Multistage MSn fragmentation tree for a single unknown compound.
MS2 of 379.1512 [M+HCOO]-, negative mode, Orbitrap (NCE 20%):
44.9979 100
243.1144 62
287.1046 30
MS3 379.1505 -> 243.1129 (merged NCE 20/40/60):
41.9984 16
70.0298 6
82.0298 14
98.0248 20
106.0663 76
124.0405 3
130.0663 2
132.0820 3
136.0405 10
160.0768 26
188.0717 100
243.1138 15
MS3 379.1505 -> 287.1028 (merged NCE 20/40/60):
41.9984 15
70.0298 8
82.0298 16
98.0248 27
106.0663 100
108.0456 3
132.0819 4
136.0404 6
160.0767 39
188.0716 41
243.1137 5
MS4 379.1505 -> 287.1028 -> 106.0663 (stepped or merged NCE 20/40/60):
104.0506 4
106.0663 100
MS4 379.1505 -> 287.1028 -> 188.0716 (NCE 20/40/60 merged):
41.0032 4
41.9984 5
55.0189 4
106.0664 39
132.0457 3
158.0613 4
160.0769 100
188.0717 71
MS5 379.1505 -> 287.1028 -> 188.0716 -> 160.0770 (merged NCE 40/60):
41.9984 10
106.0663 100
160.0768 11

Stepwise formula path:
C18H23N2O7- -(C4H8O5)-> C14H15N2O2-
C18H23N2O7- -(C3H8O3)-> C15H15N2O4- -(C8H7NO4)-> C7H8N-
C18H23N2O7- -(C3H8O3)-> C15H15N2O4- -(C4H5NO2)-> C11H10NO2- -(CO)-> C10H10NO-
Formula	C17H22N2O5
Smiles	CCOC(=O)CCC(=O)NCC1CN(c2ccc(C)cc2)C(=O)O1
